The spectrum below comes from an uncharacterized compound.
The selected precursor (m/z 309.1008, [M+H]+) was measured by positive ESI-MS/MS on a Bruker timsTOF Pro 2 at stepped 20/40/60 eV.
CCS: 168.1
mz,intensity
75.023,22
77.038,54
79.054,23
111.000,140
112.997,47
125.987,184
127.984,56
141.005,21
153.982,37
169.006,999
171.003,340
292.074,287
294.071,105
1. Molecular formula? C15H17ClN2O3
2. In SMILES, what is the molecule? COc1cc(Cl)ccc1C(=O)N1C2CCC1(C(N)=O)CC2
